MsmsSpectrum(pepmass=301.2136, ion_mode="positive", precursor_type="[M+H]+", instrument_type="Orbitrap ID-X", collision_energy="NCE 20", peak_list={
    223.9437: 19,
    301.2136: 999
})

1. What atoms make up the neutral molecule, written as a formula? C16H24N6
